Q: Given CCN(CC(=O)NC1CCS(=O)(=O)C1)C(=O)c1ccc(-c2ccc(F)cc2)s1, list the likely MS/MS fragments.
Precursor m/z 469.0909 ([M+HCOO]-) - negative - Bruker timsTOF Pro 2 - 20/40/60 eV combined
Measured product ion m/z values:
245.0603 (100), 127.0513 (81), 423.0861 (53), 177.0170 (41), 98.0119 (33), 216.0189 (5), 246.0689 (3)
